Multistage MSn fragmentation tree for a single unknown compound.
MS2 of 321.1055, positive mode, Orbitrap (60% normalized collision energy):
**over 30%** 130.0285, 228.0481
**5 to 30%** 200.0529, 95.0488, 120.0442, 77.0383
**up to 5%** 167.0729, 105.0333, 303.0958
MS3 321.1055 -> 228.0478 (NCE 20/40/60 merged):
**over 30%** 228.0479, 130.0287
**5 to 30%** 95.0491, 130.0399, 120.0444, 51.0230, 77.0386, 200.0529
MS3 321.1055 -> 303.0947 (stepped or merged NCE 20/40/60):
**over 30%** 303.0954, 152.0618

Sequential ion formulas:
C19H17N2OS+ -(C6H7N)-> C13H10NOS+
C19H17N2OS+ -(H2O)-> C19H15N2S+
adduct	[M+H]+
formula	C19H16N2OS
smiles	Cc1ccc(C2Nc3ccccc3C(=O)N2c2ccccc2)s1
